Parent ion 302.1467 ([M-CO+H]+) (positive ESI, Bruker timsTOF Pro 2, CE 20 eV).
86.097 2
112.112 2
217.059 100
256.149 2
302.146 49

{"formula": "C15H18F3N3O2", "smiles": "CC(C)CC1C(=O)NCCN1C(=O)c1ncccc1C(F)(F)F"}
